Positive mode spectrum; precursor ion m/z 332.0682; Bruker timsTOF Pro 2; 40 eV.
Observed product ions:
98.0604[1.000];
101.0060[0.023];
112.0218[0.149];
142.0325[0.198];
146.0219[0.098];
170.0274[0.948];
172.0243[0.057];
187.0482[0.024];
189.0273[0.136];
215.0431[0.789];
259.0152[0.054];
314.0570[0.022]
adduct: [M+H]+
formula: C13H12F3N3O2S
smiles: n1c(COC)sc(C(=O)Nc2cc(C(F)(F)F)ccn2)c1C
name: 2-(methoxymethyl)-4-methyl-N-[4-(trifluoromethyl)pyridin-2-yl]-1,3-thiazole-5-carboxamide
